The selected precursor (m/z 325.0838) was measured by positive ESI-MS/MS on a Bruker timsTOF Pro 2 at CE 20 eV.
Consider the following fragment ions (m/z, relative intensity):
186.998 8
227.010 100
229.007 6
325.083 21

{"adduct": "[M+H]+", "formula": "C12H15F3N2O3S", "fragments": "227.010 C6H6F3N2O2S+; 186.998 C6H4FN2O2S+", "groups": "sulfonamide, pyridine, trifluoromethyl", "smiles": "c1(S(=O)(=O)NC2(C)CCOCC2)cccnc1C(F)(F)F"}
